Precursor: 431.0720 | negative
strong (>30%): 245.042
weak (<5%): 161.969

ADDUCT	[M-H]-
FORMULA	C18H19F3N2O3S2
PRECURSOR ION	C18H18F3N2O3S2-
FRAGMENTS	245.042 C9H13N2O2S2-
SMILES	O=C(Cc1cccc(C(F)(F)F)c1)N1CCC(NS(=O)(=O)c2cccs2)CC1
INSTRUMENT	Bruker timsTOF Pro 2
COLLISION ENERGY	40 eV
CCS	201.1
